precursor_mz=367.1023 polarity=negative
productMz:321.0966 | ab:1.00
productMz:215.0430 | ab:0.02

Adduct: [M+HCOO]-
Elemental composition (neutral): C15H13F3N4O
Parent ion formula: C16H14F3N4O3-
Label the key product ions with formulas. 321.0966 C15H12F3N4O-
Which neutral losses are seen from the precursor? CH2O2 (formic acid from the adduct) to 321.0966
Functional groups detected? amide, pyridine, trifluoromethyl
Identify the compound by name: N-[1-(pyridin-2-yl)azetidin-3-yl]-6-(trifluoromethyl)pyridine-3-carboxamide
Compound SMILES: O=C(NC1CN(c2ccccn2)C1)c1ccc(C(F)(F)F)nc1
Which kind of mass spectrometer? Orbitrap ID-X
Collision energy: NCE 15
